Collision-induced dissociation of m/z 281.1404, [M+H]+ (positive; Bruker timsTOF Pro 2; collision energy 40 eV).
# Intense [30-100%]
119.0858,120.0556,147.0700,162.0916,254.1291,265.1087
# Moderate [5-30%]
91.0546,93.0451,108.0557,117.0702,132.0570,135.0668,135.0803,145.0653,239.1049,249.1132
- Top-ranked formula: C16H16N4O
- Structure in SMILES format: Cc1cnc(N2CCc3cc(O)c(C)cc3C2)c(C#N)n1
